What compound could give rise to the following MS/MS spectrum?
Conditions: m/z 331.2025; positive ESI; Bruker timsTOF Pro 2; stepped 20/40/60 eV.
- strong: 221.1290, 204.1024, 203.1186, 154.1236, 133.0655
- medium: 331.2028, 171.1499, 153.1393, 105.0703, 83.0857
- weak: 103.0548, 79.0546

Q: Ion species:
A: [M+H]+
Q: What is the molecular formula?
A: C19H26N2O3
Q: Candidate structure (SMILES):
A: O=C(Cc1ccc2c(c1)CCO2)NCCNC(=O)CC1CCCC1
